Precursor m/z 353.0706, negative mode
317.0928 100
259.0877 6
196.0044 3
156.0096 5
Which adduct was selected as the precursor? [M+Cl]-
Formula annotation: C16H15FN2O4
Structure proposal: CCc1ccc(OCC(=O)Nc2ccc(F)c([N+](=O)[O-])c2)cc1
Instrument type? Orbitrap ID-X
Collision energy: 20% (normalized)
